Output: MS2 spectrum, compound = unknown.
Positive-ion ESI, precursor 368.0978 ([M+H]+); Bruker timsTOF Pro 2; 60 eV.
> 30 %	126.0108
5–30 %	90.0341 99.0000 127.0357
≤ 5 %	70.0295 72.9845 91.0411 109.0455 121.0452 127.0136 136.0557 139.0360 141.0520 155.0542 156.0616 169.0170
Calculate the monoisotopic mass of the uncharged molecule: 367.0899. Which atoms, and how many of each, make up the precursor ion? C17H17ClF2N3O2+. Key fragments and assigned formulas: 127.0357 C7H5F2+; 90.0341 C6H4N+. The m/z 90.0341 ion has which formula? C6H4N+. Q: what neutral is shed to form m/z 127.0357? C10H12ClN3O2. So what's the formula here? C17H16ClF2N3O2. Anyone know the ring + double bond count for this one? 10. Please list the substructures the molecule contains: urea; benzene ring; pyridine; morpholine; aryl fluoride; aryl chloride. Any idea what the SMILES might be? O=C(NCc1ccc(Cl)cn1)N1CCOC(c2ccc(F)cc2F)C1. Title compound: N-[(5-chloropyridin-2-yl)methyl]-2-(2,4-difluorophenyl)morpholine-4-carboxamide.
